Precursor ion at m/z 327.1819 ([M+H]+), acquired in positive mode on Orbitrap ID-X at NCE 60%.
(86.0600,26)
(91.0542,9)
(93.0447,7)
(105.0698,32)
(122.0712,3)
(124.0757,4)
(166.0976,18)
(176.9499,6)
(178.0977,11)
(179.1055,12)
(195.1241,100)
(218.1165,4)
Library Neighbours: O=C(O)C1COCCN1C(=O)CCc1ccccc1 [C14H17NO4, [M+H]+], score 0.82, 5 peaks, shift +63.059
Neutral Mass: 326.1743
Formula: C18H22N4O2
Fragments: 195.1241 C9H15N4O+; 105.0698 C8H9+; 86.0600 C4H8NO+
Smiles: O=C(CCc1ccccc1)NCc1nccc(N2CCOCC2)n1
